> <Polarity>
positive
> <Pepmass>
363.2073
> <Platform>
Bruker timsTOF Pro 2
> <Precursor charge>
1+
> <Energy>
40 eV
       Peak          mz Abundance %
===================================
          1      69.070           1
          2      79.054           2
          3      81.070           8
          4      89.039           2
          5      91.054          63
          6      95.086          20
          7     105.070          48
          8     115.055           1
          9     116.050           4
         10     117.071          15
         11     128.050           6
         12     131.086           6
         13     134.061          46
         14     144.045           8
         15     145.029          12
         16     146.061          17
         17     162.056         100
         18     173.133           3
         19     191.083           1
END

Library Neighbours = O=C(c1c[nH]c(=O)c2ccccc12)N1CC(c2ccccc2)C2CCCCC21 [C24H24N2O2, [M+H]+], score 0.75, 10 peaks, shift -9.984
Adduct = [M+H]+
Formula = C23H26N2O2
Precursor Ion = C23H27N2O2+
Fragments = 162.056 C9H8NO2+; 134.061 C8H8NO+; 105.070 C8H9+; 95.086 C7H11+; 91.054 C7H7+
Smiles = C1(=O)NCC(C(=O)NC2CCC(C)(c3ccccc3)CC2)c2ccccc21
Name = N-(4-methyl-4-phenylcyclohexyl)-1-oxo-1,2,3,4-tetrahydroisoquinoline-4-carboxamide
